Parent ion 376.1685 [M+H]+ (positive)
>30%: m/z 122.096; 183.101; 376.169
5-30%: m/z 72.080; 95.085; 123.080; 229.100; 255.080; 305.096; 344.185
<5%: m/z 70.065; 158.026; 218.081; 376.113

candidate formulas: C17H27FNO5P (+0.4 ppm), C16H29ClF3NOS (+0.5 ppm), C19H25N3O3S (-1.2 ppm), C20H18FN7 (+1.2 ppm), C11H24ClF2N7O3 (+4.0 ppm); 41 CHNOPSFCl formulas within 5 ppm
formula: C19H25N3O3S
fragments: 305.096 C15H17N2O3S+, 255.080 C11H15N2O3S+, 229.100 C10H17N2O2S+, 122.096 C8H12N+, 72.080 C4H10N+
name: N-(2,3-DIMETHYLPHENYL)-3,5-DIMETHYL-4-(PYRROLIDINE-1-SULFONYL)-1H-PYRROLE-2-CARBOXAMIDE
smiles: O=C(Nc1cccc(C)c1C)c1[nH]c(C)c(S(=O)(=O)N2CCCC2)c1C
instrument: Orbitrap ID-X
collision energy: 20% (normalized)
